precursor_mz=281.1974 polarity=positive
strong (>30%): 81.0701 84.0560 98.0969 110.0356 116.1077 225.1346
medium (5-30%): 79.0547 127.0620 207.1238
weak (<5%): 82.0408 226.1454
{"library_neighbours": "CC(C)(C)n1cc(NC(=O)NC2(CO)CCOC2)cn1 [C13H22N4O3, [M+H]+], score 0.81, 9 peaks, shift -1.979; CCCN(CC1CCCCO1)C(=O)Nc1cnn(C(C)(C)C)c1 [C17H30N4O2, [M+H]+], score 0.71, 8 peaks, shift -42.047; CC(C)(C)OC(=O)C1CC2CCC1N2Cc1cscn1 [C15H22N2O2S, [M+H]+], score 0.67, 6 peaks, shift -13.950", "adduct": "[M+H]+", "formula": "C14H24N4O2", "fragments": "225.1346 C10H17N4O2+; 116.1077 C6H14NO+; 98.0969 C6H12N+", "smiles": "CC(C)(C)n1nccc1NC(=O)NC1CCCCC1O", "name": "3-(1-tert-butyl-1H-pyrazol-5-yl)-1-(2-hydroxycyclohexyl)urea", "instrument": "Bruker timsTOF Pro 2", "collision_energy": "20/40/60 eV combined", "ccs": "166.7"}
